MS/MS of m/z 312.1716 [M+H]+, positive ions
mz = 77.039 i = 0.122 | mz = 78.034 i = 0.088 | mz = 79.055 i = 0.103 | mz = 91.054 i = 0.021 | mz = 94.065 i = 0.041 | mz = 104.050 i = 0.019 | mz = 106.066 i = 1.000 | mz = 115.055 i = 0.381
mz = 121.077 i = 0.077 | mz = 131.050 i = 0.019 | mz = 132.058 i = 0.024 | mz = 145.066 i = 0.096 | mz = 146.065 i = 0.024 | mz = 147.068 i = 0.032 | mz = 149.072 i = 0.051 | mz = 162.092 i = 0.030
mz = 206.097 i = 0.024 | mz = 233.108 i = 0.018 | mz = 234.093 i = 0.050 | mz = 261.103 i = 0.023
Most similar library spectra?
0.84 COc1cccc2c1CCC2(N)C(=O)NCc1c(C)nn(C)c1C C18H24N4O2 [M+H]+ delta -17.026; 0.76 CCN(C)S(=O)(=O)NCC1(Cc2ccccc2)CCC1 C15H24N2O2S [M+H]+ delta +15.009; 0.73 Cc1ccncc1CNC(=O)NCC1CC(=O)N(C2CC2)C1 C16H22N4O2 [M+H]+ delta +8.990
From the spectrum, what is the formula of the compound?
C18H21N3O2
Formula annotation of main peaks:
149.072 C8H9N2O+, 145.066 C10H9O+, 121.077 C7H9N2+, 115.055 C9H7+, 106.066 C7H8N+, 79.055 C6H7+, 78.034 C5H4N+, 77.039 C6H5+
What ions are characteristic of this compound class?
77.039 = phenyl
Which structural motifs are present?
amide, methoxy, primary amine, benzene ring, pyridine
Any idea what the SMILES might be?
COc1cccc2c1CCC2(N)C(=O)NCc1cccnc1C
Instrument:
Bruker timsTOF Pro 2
Collision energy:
60 eV
CCS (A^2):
176.2
